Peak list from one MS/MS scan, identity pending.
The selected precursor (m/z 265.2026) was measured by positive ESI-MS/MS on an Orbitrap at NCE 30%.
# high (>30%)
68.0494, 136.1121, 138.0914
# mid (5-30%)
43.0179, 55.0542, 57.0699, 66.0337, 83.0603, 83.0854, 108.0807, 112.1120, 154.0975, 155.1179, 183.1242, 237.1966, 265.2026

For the [M+H]+ case the neutral comes to 265.2026 - 1.0073 = 264.1953 Da.
5 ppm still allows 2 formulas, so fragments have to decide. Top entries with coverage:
C14H24N4O +1.2 ppm, 100%
C11H25FN4O2 -3.1 ppm, 20%
Fragments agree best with C14H24N4O, which has 5 rings plus double bonds and a +1.2 ppm error.
Taking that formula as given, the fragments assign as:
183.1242 C8H15N4O+, loss of C6H10
154.0975 C7H12N3O+, loss of C7H13N
112.1120 C7H14N+, loss of C7H11N3O
83.0854 C6H11+, loss of C8H14N4O
68.0494 C4H6N+, loss of C10H19N3O
57.0699 C4H9+, loss of C10H16N4O; butyl cation
55.0542 C4H7+, loss of C10H18N4O
43.0179 C2H3O+, loss of C12H22N4
Portions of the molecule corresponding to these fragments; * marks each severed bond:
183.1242 *NCc1cn(CC2(C)COC2)nn1
154.0975 *c1cn(CC2(C)COC2)nn1
112.1120 *CNC1CCCCC1
83.0854 *C1CCCCC1
Result: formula C14H24N4O, SMILES CC1(Cn2cc(CNC3CCCCC3)nn2)COC1
